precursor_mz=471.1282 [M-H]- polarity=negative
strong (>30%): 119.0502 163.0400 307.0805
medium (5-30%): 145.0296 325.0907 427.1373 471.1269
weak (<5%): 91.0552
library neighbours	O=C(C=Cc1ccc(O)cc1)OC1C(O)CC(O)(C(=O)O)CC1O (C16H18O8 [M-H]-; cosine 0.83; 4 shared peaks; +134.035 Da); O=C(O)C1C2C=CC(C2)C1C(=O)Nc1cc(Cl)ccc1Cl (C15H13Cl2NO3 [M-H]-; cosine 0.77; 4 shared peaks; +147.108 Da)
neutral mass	472.1369
candidate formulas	C13H17F5N10O4 (+0.1 ppm), C24H24O10 (-3.1 ppm), C20H28N2O7S2 (+3.6 ppm), C17H24ClF3N4O6 (+3.9 ppm); 193 CHNOPSFCl formulas within 5 ppm
formula	C24H24O10
precursor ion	C24H23O10-
neutral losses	CO2 (carbon dioxide) to 427.1373; C9H6O2 (a coumaroyl unit) to 325.0907
class	Lipids and lipid-like molecules > Fatty Acyls > Fatty acyl glycosides
smiles	O=C(C=Cc1ccc(O)cc1)OCC1OC(OC(=Cc2ccccc2)C(=O)O)C(O)C(O)C1O
instrument	Orbitrap ID-X
collision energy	NCE 20
